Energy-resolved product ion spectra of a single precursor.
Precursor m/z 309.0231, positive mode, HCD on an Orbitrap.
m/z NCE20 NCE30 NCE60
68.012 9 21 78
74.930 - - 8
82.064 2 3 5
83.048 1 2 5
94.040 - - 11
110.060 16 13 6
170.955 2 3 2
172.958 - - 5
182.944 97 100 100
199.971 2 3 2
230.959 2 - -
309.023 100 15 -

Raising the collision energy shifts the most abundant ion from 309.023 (C13H14BrN2O2+) to 182.944 (C7H4BrO+).
So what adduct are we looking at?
[M+H]+
Empirical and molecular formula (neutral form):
C13H13BrN2O2
Compound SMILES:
O=C1C=C(NNC(=O)c2ccccc2Br)CCC1
What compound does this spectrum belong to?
2-bromo-N'-(3-oxo-1-cyclohexen-1-yl)benzohydrazide
